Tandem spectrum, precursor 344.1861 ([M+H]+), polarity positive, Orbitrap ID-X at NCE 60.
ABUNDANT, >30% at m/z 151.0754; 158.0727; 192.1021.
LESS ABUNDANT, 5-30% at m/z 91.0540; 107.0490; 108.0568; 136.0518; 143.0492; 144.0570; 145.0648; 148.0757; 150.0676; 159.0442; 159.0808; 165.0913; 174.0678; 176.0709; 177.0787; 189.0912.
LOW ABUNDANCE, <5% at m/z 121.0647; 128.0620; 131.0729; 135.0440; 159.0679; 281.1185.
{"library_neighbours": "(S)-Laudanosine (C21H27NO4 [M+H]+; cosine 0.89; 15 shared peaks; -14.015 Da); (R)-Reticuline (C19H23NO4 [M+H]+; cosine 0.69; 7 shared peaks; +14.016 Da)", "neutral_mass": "343.1784", "formula": "C20H25NO4", "class": "Benzylisoquinolines", "name": "Tetrahydropapaverine", "smiles": "c12cc(OC)c(OC)cc1CCNC2Cc1ccc(OC)c(OC)c1"}
